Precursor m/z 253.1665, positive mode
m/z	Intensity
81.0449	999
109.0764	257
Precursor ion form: [M+H]+
Which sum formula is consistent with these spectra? C12H20N4O2
Parent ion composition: C12H21N4O2+
Note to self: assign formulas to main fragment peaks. 109.0764 C6H9N2+, 81.0449 C4H5N2+
Q: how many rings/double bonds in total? 5
Any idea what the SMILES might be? CCn1cc(CN2CC(OC)CC2C(N)=O)cn1
Instrument: Bruker timsTOF Pro 2
Energy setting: 60 eV
Collision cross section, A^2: 158.0
